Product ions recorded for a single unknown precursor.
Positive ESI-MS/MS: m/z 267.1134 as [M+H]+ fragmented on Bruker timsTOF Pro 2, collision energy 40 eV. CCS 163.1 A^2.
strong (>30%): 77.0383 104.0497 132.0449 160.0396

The [M+H]+ assignment implies a neutral mass of 267.1134 - 1.0073 = 266.1061 Da.
20 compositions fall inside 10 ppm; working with C16H14N2O2 (+2.2 ppm; RDBE 11).
Product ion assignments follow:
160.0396 C9H6NO2+, loss of C7H9N
132.0449 C8H6NO+, loss of C8H9NO
104.0497 C7H6N+, loss of C9H9NO2
77.0383 C6H5+, loss of C10H10N2O2; phenyl
Best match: Cc1cccc(NC(=O)c2oc3ccccc3c2N)c1 [C16H14N2O2]
